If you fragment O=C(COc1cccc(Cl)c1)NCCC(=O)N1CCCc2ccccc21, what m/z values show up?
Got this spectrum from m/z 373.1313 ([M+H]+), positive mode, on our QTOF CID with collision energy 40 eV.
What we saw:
strong (>30%): 106.066 [C7H8N+] 112.040 [C5H6NO2+] 134.097 [C9H12N+] 141.011 [C7H6ClO+] 186.032 [C8H9ClNO2+] 198.032 [C9H9ClNO2+]
medium (5-30%): 111.000 [C6H4Cl+] 113.015 [C6H6Cl+] 160.076 [C10H10NO+] 169.005 [C8H6ClO2+] 188.108 [C12H14NO+] 240.043 [C11H11ClNO3+]
CCS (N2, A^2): 194.6
